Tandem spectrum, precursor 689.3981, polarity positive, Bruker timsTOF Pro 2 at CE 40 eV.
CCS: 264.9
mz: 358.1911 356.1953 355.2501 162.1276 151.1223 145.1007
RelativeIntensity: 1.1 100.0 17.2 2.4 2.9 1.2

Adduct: [2M+Na]+
Neutral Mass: 333.2052
Formula: C18H27N3O3
Fragments: 356.1953 C18H27N3NaO3+
Rdbe: 7
Smiles: O=C(c1n[nH]c2c1CCCCC2)N1CCOC(COCC2CC2)C1
